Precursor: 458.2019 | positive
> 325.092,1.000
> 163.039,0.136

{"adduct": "[M+NH4]+", "formula": "C21H28O10", "precursor_ion": "C21H32NO10+", "fragments": "325.092 C15H17O8+; 163.039 C9H7O3+", "np_class": "Shikimates and Phenylpropanoids / Phenylpropanoids (C6-C3) / Cinnamic acids and derivatives", "groups": "ester, phenol, alcohol, glycoside, benzene ring", "smiles": "O=C(C=Cc1ccc(O)c(O)c1)OC1C(OC2CCCCC2O)OC(CO)C(O)C1O", "name": "Grandidentoside", "instrument": "Orbitrap ID-X", "collision_energy": "15% (normalized)"}
